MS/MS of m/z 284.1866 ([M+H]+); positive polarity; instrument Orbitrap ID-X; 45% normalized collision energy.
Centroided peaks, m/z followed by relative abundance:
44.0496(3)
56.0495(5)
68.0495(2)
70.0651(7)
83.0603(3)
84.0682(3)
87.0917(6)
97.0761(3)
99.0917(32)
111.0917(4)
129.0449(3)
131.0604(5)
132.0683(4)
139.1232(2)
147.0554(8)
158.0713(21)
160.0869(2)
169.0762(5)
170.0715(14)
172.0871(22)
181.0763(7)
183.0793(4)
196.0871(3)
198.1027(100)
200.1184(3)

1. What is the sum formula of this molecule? C16H21N5
2. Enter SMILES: c1(N2CCC(N3CCNCC3)C2)cnc2ccccc2n1
